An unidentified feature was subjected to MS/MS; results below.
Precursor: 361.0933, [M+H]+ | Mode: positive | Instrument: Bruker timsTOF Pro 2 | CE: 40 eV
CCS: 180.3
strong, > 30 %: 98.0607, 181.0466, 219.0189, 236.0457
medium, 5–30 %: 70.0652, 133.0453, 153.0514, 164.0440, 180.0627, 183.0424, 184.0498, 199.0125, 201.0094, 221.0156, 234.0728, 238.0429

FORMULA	C16H16ClF3N2O2
GROUPS	amide; lactam; benzene ring; trifluoromethyl; aryl chloride
SMILES	CN1CC(C(=O)NC2(c3cc(C(F)(F)F)ccc3Cl)CC2)CC1=O
